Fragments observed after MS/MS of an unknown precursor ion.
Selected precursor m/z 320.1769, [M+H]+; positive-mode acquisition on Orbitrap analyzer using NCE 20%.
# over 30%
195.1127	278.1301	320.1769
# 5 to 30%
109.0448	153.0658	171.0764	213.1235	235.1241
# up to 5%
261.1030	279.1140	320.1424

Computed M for [M+H]+: 320.1769 - 1.0073 = 319.1696
Even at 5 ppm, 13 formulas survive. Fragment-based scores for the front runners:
C17H22FN3O2 +0.1 ppm, 85%
C8H24F2N7O2P -0.3 ppm, 59%
C9H24ClF2N7O -0.8 ppm, 54%
C14H23F2N3O3 -3.5 ppm, 65%
C17H22FN3O2 explains the most fragment signal, so it is taken as the formula (+0.1 ppm, 8 rings plus double bonds).
Formulas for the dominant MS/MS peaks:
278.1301 C14H17FN3O2+, loss of propene (C3H6)
195.1127 C10H15N2O2+, loss of C7H8FN
153.0658 C7H9N2O2+, loss of C10H14FN
109.0448 C7H6F+, loss of C10H17N3O2; fluorobenzyl
Interpreted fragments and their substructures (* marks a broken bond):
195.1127 *C(=O)c1cn(CCC)nc1OCCC
109.0448 *Cc1ccc(F)cc1
Best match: CCCOc1nn(CCC)cc1C(=O)NCc1ccc(F)cc1 [C17H22FN3O2]
